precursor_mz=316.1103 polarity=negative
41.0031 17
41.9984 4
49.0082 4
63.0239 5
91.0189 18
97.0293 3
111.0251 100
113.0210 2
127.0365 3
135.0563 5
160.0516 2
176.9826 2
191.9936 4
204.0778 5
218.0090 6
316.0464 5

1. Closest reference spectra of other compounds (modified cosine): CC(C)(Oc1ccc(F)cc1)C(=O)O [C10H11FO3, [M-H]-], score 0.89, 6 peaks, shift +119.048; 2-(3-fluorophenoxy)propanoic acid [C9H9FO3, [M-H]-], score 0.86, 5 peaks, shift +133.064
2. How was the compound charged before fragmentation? [M-H]-
3. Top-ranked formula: C16H16FN3O3
4. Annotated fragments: 204.0778 C10H10N3O2-, 135.0563 C7H7N2O-, 111.0251 C6H4FO-, 91.0189 C6H3O-, 63.0239 C5H3-, 41.9984 CNO-, 41.0031 C2HO-
5. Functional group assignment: amide; urea; benzene ring; aryl fluoride
6. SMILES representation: NC(=O)c1cccc(NC(=O)NCCOc2ccc(F)cc2)c1
7. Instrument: Orbitrap ID-X, MSn scans merged into one pseudo-MS2
8. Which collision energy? merged NCE 20/30/40/60
